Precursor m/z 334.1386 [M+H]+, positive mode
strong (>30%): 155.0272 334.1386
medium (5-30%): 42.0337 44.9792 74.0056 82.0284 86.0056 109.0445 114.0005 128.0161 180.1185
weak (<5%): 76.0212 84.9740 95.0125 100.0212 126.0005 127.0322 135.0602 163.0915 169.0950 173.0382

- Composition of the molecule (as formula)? C17H20FN3OS
- Molecular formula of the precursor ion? C17H21FN3OS+
- Fragment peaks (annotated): 180.1185 C11H15FN+, 155.0272 C6H7N2OS+, 128.0161 C5H6NOS+, 109.0445 C7H6F+, 42.0337 C2H4N+
- Groups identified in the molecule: amide, benzene ring, pyrrolidine, aryl fluoride
- Output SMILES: n1sc(NC)c(C(=O)N2CCC(Cc3ccc(F)cc3)C2)c1C
- MS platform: Orbitrap ID-X
- Energy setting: NCE 15/20/30/60 merged
